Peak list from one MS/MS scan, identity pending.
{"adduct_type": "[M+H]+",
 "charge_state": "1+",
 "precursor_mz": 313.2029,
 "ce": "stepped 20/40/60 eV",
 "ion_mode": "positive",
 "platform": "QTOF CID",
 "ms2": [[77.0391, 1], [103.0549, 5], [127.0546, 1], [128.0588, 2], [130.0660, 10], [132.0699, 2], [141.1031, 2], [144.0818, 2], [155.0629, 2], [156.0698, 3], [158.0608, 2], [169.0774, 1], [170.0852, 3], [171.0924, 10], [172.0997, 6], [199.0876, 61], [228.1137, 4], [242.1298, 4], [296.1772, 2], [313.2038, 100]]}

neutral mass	312.1950
precursor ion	C18H25N4O+
fragments	242.1298 C14H16N3O+, 228.1137 C13H14N3O+, 199.0876 C12H11N2O+, 172.0997 C11H12N2+, 171.0924 C11H11N2+, 130.0660 C9H8N+
formula	C18H24N4O
rdbe	9
groups	amide; secondary amine; benzene ring; piperazine; pyrazole
smiles	Cc1cc(C)n(-c2ccc(C(=O)N3CCNC(C)(C)C3)cc2)n1
